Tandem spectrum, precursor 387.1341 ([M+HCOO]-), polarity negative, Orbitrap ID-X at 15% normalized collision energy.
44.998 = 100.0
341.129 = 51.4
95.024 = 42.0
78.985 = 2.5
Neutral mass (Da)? 342.1362. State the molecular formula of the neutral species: C14H22N4O4S. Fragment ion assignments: 341.129 C14H21N4O4S-; 95.024 C4H3N2O-. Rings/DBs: 6. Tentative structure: CN(CC(=O)NC1CCC(Oc2ncccn2)CC1)S(C)(=O)=O.
